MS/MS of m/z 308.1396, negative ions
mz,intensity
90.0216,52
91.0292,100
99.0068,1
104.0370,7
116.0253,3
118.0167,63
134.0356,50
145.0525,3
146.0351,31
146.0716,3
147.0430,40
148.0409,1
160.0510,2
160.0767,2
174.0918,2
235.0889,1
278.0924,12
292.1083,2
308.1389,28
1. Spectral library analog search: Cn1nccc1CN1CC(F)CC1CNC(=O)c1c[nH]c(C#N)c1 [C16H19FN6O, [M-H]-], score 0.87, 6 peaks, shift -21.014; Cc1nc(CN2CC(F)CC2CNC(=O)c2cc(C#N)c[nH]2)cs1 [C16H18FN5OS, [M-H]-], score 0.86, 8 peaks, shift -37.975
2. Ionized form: [M-H]-
3. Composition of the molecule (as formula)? C18H19N3O2
4. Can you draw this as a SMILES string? [nH]1cc(C#N)cc1C(=O)N1CCc2ccc(OC)cc2C(C)C1
5. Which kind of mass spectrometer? Bruker timsTOF Pro 2
6. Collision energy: 40 eV
7. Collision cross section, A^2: 188.1
